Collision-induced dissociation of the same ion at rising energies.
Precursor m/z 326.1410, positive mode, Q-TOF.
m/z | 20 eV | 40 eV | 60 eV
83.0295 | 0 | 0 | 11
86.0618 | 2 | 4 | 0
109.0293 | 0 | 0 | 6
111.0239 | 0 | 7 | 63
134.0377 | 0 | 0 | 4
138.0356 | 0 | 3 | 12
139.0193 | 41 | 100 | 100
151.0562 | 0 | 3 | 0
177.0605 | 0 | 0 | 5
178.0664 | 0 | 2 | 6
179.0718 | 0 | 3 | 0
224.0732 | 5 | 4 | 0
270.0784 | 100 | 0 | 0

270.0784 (C12H13FNO5+) dominates at low energy and 139.0193 (C7H4FO2+) at high energy.
Precursor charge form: [M+H]+. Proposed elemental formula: C16H20FNO5. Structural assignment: CC(C)(C)OC(=O)C1(NC(=O)c2ccc(O)c(F)c2)CCOC1.
